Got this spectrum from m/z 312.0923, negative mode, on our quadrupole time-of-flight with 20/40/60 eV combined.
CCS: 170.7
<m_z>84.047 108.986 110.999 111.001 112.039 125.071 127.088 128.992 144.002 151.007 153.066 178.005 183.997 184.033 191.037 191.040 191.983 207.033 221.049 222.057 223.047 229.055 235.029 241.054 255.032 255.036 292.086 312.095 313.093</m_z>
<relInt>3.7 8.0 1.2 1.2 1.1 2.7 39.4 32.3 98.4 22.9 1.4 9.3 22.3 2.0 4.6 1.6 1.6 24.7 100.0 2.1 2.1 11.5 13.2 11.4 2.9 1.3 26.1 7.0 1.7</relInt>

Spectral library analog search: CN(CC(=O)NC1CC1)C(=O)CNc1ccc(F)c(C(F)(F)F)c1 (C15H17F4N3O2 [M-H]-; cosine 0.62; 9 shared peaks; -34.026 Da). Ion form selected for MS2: [M-H]-. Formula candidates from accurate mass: C14H17ClFN3O2 (+0.8 ppm), C12H13F6N3 (-5.7 ppm), C15H12FN5O2 (+6.6 ppm), C9H17F2N5O3S (-7.8 ppm), C11H15N5O6 (-8.5 ppm); 44 CHNOPSFCl formulas within 10 ppm. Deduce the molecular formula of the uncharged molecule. C14H17ClFN3O2. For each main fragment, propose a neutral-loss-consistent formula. 221.049 C11H10ClN2O-; 144.002 C6H4ClFN-; 127.088 C6H11N2O-. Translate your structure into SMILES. CN(CC(=O)NC1CC1)C(=O)CNc1ccc(Cl)cc1F.
